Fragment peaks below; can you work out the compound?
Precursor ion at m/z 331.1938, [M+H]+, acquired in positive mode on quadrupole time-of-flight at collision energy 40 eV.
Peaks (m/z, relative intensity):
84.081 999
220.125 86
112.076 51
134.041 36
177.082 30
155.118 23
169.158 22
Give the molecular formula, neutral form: C18H23FN4O. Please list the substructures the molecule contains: lactam, tertiary amine, nitrile, benzene ring, piperazine, aryl fluoride. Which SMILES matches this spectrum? N#Cc1ccc(CN2CCN(C3CCCCNC3=O)CC2)cc1F.
